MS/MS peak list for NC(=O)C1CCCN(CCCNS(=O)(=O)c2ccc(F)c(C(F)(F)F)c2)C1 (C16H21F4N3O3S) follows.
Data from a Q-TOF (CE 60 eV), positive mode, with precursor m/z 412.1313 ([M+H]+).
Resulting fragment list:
84.081 23 C5H10N+
96.081 14 C6H10N+
98.097 45 C6H12N+
152.108 10
163.017 100
191.023 60
226.979 92 C7H3F4O2S+
256.006 11
